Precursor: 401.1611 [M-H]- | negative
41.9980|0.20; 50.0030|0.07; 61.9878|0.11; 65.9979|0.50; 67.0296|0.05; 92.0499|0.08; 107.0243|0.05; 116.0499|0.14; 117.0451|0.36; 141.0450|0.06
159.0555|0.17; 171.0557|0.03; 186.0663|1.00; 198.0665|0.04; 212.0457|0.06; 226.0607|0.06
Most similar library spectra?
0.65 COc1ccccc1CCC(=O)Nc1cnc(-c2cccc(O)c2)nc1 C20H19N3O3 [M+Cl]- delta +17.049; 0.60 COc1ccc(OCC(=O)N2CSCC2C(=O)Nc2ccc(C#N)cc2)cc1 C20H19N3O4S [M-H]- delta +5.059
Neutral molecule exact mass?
402.1692
Neutral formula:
C23H22N4O3
Determine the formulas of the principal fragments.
226.0607 C12H8N3O2-, 212.0457 C11H6N3O2-, 198.0665 C11H8N3O-, 186.0663 C10H8N3O-, 171.0557 C10H7N2O-, 141.0450 C9H5N2-, 116.0499 C8H6N-, 41.9980 CNO-
Fingerprint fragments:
41.9980 = cyanate
Best-matching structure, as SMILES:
CCOC(=O)c1nn(-c2ccccc2)c(=O)cc1NCCc1c[nH]c2ccccc12
MS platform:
Orbitrap ID-X
Energy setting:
NCE 60
